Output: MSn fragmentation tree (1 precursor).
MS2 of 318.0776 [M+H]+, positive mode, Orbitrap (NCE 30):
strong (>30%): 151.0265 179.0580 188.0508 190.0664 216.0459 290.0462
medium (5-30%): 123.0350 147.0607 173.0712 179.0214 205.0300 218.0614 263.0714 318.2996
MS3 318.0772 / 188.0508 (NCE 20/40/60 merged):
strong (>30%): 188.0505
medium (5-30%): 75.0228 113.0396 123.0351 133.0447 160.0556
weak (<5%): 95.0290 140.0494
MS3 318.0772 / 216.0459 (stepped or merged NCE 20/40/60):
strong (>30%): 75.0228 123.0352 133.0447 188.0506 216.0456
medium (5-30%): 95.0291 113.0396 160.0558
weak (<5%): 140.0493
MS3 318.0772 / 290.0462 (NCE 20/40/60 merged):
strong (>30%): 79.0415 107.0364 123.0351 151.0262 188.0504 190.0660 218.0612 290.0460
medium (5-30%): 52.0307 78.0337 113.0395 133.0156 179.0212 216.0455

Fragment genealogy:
C16H13FNO5+, minus C4H6O3 gives C12H7FNO2+
C16H13FNO5+, minus C2H4 gives C14H9FNO5+
1. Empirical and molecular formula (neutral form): C16H12FNO5
2. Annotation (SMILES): CCOC(=O)c1cc(-c2ccc(Oc3ccc(F)cc3)o2)on1
